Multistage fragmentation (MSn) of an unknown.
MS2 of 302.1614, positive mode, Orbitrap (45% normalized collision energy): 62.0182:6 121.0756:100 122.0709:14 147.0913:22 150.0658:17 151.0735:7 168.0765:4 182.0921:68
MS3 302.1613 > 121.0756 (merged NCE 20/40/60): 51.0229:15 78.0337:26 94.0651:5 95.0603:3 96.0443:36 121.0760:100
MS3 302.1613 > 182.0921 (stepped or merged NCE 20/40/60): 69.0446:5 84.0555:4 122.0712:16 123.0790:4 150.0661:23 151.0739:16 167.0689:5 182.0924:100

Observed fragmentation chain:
C15H20N5O2+ -(C8H11N3O2)-> C7H9N2+
C15H20N5O2+ -(C7H8N2)-> C8H12N3O2+
Adduct	[M+H]+
Formula	C15H19N5O2
Smiles	c1ccnc(N2CCN(c3nc(=O)cc(COC)[nH]3)CC2)c1
